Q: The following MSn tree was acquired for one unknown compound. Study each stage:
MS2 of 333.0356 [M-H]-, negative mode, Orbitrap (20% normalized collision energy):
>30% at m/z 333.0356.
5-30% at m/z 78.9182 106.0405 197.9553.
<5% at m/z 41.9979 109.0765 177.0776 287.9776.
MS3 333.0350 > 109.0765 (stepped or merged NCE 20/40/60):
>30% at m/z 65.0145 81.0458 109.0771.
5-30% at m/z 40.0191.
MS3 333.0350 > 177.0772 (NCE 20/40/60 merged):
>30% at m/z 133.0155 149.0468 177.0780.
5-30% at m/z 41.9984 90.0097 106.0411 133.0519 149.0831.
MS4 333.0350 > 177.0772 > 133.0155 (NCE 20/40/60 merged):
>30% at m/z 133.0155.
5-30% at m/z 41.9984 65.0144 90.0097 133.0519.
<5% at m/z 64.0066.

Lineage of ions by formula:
C14H14BrN4O- -(C8H5BrN2O)-> C6H9N2-
C14H14BrN4O- -(C6H5Br)-> C8H9N4O- -(C3H8)-> C5HN4O-
Q: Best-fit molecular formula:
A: C14H15BrN4O
Q: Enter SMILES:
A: CCn1ncc(C=NNC(=O)c2cccc(Br)c2)c1C
Q: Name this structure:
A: 3-bromo-N'-[(1-ethyl-5-methyl-1H-pyrazol-4-yl)methylene]benzohydrazide
